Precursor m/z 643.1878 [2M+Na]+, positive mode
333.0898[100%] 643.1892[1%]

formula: C14H18N2O4S
rdbe: 7
instrument: Bruker timsTOF Pro 2
collision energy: 20/40/60 eV combined
ccs: 244.4
